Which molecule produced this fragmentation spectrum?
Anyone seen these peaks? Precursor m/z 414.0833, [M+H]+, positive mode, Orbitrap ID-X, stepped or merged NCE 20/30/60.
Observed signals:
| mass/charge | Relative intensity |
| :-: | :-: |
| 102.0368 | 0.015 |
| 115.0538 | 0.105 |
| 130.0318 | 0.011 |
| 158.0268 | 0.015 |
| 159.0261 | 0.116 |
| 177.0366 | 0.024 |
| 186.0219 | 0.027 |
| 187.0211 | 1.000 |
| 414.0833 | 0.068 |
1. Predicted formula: C21H19NO4S2
2. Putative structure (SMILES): COc1ccc(S(=O)(=O)C2CN(C(=O)c3ccc(-c4cccs4)cc3)C2)cc1
